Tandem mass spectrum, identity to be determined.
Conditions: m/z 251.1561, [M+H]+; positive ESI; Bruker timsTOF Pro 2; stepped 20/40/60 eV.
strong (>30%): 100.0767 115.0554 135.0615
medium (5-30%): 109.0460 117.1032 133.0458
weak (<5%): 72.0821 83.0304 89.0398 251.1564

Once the [M+H]+ adduct is accounted for, M = 251.1561 - 1.0073 = 250.1488 Da.
Neutral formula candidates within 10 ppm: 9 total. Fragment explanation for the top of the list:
C11H20F2N2O2 -1.8 ppm, 20%
C14H19FN2O +2.7 ppm, 97%
C17H18N2 +7.3 ppm, 15%
C7H16F2N8 +8.9 ppm, 51%
C9H22N4O2S +9.9 ppm, 20%
m/z 100.0767 unexplained by C7H16F2N8; explained by C14H19FN2O as C5H10NO+.
Assigned: C14H19FN2O; ppm error +2.7; rings + double bonds 6.
Product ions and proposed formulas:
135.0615 C9H8F+, loss of C5H12N2O
133.0458 C9H6F+, loss of C5H14N2O
117.1032 C5H13N2O+, loss of C9H7F
109.0460 C7H6F+, loss of C7H14N2O; fluorobenzyl
100.0767 C5H10NO+, loss of C9H10FN
Bond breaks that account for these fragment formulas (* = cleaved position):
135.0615 *C1CCc2ccc(F)cc21
133.0458 *C1CCc2ccc(F)cc21
117.1032 *NCC(C)(C)C(N)=O
109.0460 *Cc1ccc(F)cc1*
Identity: 3-[(6-fluoro-2,3-dihydro-1H-inden-1-yl)amino]-2,2-dimethylpropanamide, C14H19FN2O, structure N(CC(C)(C)C(N)=O)C1CCc2ccc(F)cc21.
